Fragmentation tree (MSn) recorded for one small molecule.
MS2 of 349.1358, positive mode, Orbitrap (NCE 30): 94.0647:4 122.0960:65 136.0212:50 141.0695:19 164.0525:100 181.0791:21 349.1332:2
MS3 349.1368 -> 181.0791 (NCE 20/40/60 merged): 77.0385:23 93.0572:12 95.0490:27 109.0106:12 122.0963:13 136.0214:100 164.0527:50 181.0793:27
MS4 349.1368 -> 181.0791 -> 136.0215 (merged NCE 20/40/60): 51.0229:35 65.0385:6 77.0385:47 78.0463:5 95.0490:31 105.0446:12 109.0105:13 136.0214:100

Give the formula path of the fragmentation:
C21H21N2OS+ -(C12H8O)-> C9H13N2S+ -(C2H7N)-> C7H6NS+
Q: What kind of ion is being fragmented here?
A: [M+H]+
Q: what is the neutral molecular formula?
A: C21H20N2OS
Q: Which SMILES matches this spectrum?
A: CCN(C(=S)NC(=O)Cc1cccc2ccccc12)c1ccccc1
